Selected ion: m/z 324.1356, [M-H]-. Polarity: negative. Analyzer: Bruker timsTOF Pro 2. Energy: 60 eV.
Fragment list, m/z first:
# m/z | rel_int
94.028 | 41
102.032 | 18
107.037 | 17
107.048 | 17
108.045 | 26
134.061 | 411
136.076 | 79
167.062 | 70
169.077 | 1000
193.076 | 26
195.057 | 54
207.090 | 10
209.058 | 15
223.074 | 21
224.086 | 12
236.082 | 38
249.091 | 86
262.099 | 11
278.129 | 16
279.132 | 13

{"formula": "C18H19N3O3", "name": "1-(4-methyl-2-phenylpyrimidine-5-carbonyl)piperidine-2-carboxylic acid", "smiles": "Cc1nc(-c2ccccc2)ncc1C(=O)N1CCCCC1C(=O)O"}
